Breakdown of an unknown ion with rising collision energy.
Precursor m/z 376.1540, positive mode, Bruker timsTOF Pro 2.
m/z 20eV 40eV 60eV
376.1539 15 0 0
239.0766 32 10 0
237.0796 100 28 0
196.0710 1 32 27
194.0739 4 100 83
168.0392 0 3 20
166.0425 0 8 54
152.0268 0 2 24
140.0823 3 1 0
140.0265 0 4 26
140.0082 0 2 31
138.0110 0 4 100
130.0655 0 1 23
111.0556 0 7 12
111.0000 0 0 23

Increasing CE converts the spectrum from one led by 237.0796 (C12H14ClN2O+) to one led by 138.0110 (C7H5ClN+).
Q: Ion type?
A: [M+H]+
Q: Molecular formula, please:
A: C18H22ClN5O2
Q: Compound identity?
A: N-[1-(2-chlorophenyl)piperidin-3-yl]-3-(3-methyl-1,2,4-oxadiazol-5-yl)azetidine-1-carboxamide
Q: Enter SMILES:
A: Cc1noc(C2CN(C(=O)NC3CCCN(c4ccccc4Cl)C3)C2)n1
